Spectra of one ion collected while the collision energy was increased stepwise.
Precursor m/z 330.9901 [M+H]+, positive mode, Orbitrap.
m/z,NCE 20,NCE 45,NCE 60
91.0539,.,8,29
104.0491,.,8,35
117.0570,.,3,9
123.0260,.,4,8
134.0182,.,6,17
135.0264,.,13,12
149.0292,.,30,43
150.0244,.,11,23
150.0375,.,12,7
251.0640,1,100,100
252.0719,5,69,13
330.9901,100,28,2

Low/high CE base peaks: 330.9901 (C15H12BrN2S+) / 251.0640 (C15H11N2S+).
1. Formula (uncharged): C15H11BrN2S
2. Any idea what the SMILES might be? Brc1ccc(Nc2nc(-c3ccccc3)cs2)cc1
